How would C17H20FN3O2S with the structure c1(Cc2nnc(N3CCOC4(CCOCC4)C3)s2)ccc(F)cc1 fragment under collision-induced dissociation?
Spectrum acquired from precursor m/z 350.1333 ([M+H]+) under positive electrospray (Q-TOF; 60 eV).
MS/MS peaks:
77.0391: 6% C6H5+ | 79.0546: 4% C6H7+ | 86.0064: 4% | 97.0654: 4% C6H9O+ | 109.0457: 100% C7H6F+ | 134.0412: 6% | 135.0480: 4% | 236.0656: 5% C11H11FN3S+
